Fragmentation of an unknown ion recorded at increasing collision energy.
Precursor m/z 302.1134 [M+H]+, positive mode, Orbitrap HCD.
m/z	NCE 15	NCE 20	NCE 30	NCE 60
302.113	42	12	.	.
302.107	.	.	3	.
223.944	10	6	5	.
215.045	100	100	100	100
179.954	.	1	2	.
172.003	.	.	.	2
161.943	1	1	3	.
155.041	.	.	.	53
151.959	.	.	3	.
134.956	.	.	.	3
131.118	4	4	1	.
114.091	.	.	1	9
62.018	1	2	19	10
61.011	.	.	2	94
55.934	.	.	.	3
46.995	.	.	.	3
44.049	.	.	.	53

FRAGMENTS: 215.045 C9H9F2N2S+, 44.049 C2H6N+
FORMULA: C13H17F2N3OS
SMILES: Fc1cc(F)cc(NC(=S)NCCN2CCOCC2)c1
NAME: 1-(3,5-difluorophenyl)-3-[2-(morpholin-4-yl)ethyl]thiourea
